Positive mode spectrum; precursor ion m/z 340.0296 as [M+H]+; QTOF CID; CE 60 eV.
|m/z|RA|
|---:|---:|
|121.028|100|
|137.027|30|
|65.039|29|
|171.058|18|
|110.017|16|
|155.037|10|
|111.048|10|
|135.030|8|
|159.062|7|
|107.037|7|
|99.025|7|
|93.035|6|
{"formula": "C14H10FNO6S", "precursor_ion": "C14H11FNO6S+", "fragments": "121.028 C7H5O2+, 110.017 C6H3FO+, 65.039 C5H5+", "name": "4-(1,3-dioxaindane-5-sulfonamido)-2-fluorobenzoic acid", "smiles": "O=C(O)c1ccc(NS(=O)(=O)c2ccc3c(c2)OCO3)cc1F"}
